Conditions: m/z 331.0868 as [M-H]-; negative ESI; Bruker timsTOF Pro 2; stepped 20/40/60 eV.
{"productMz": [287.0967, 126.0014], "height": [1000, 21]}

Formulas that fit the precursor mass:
C15H16N4O3S (-0.7 ppm), C11H19ClF2N2O5 (-2.9 ppm), C12H23ClF2N2S2 (-5.6 ppm); 80 CHNOPSFCl formulas within 10 ppm
What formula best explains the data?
C15H16N4O3S
Annotated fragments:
287.0967 C14H15N4OS-
SMILES:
O=C(O)c1ccc(C(=O)NC2CCN(c3ncccn3)CC2)s1
